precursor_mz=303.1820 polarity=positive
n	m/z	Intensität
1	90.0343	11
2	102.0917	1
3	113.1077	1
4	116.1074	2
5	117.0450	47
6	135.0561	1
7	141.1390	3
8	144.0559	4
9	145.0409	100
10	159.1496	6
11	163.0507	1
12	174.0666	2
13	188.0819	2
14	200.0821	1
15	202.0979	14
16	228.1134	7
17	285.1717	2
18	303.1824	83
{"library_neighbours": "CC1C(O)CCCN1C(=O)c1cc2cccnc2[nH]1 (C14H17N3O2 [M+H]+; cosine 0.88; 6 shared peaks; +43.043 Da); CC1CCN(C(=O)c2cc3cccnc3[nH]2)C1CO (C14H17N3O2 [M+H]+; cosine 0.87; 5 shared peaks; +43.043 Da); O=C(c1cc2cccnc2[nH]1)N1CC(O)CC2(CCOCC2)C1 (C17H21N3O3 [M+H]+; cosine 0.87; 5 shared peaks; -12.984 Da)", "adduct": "[M+H]+", "formula": "C16H22N4O2", "precursor_ion": "C16H23N4O2+", "fragments": "228.1134 C13H14N3O+; 202.0979 C11H12N3O+; 159.1496 C8H19N2O+; 145.0409 C8H5N2O+; 117.0450 C7H5N2+", "groups": "amide; alcohol; tertiary amine; benzene ring; imidazole", "smiles": "CC(CO)N1CCCN(C(=O)c2cccc3[nH]cnc23)CC1", "instrument": "Bruker timsTOF Pro 2", "collision_energy": "20/40/60 eV combined", "ccs": "167.8"}
